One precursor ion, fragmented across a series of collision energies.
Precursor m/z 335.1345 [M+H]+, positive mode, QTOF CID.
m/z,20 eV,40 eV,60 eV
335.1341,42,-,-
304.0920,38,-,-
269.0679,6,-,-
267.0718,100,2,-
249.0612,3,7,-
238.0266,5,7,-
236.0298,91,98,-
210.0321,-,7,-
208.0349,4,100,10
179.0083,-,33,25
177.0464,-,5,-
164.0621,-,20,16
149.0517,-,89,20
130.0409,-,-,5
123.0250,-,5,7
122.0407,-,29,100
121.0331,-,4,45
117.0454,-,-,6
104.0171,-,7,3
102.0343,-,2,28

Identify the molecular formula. C16H19FN4OS
Resolved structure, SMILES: CNC(=O)CSc1nnc(-c2ccccc2F)n1C1CCCC1
